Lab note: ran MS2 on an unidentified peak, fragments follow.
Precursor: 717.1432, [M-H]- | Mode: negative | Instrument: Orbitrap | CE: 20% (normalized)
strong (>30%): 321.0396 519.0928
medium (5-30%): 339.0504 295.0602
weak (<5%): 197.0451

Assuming [M-H]-, subtracting the adduct gives 717.1432 + 1.0073 = 718.1505 Da for the neutral.
Accurate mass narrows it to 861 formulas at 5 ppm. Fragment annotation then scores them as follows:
C42H27N2O8P 0.0 ppm, 100%
C28H31FN2O19 0.0 ppm, 100%
C47H21F3N2O3 +0.1 ppm, 100%
C36H30O16 -4.0 ppm, 100%
Candidate C36H30O16 preferred (-4.0 ppm, RDBE 22); candidates such as C42H27N2O8P achieve the same coverage only with more heteroatom kinds.
How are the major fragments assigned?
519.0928 C27H19O11-, loss of C9H10O5
339.0504 C18H11O7-, loss of C18H18O9
321.0396 C18H9O6-, loss of C18H20O10
295.0602 C17H11O5-, loss of C19H18O11
197.0451 C9H9O5-, loss of C27H20O11
Fragmentation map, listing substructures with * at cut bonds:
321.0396 *C(=O)C=Cc1ccc(O)c2c1C(C(*)=O)C(c1ccc(O)c(O)c1)O2
The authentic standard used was Salvianolic acid B, C36H30O16, SMILES C1(c2ccc(O)c(O)c2)Oc2c(O)ccc(C=CC(=O)OC(Cc3ccc(O)c(O)c3)C(=O)O)c2C1C(=O)OC(Cc1ccc(O)c(O)c1)C(=O)O.
Name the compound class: Phenylpropanoids and polyketides > 2-arylbenzofuran flavonoids
